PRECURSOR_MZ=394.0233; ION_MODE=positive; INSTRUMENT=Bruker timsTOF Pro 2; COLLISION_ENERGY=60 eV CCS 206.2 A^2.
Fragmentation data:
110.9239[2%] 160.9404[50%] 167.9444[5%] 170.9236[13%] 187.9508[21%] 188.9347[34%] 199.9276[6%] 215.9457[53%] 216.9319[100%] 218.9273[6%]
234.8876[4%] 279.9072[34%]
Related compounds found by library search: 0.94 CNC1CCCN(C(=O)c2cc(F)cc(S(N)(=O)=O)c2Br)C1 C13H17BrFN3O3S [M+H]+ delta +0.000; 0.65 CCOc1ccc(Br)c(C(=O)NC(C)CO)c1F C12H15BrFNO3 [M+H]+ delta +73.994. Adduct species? [M+H]+. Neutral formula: C13H17BrFN3O3S. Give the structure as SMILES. N1(C(=O)c2cc(F)cc(S(N)(=O)=O)c2Br)CC(C)NC(C)C1. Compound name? 2-bromo-3-(3,5-dimethylpiperazine-1-carbonyl)-5-fluorobenzene-1-sulfonamide.
